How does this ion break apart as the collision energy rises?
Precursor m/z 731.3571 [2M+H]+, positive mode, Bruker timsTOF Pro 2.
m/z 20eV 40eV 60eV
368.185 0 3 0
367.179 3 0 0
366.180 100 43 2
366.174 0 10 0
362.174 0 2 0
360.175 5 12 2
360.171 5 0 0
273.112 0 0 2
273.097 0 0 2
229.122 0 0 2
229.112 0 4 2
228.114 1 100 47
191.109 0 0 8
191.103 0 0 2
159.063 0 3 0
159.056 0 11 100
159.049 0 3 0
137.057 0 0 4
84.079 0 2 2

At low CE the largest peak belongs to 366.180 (C21H24N3O3+); by high CE, 159.056 (C9H7N2O+) is largest.
Assign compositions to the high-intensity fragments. 366.180 C21H24N3O3+; 228.114 C13H14N3O+; 159.056 C9H7N2O+. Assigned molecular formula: C21H23N3O3. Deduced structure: COc1ccc(C2CCCN2C(=O)c2cn3ccc(C)cc3n2)c(OC)c1.
